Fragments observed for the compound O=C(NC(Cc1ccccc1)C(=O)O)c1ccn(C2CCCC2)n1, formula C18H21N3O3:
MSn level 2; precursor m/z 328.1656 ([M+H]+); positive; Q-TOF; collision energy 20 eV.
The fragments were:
{"mass": [163.0871, 282.1607, 120.0814, 328.1664, 95.0246, 181.0978],
 "ab": [100, 63, 11, 11, 6, 4],
 "assignment": ["C9H11N2O+", "C17H20N3O+", "C8H10N+", "C18H22N3O3+", "C4H3N2O+", ""]}
CCS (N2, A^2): 178.7
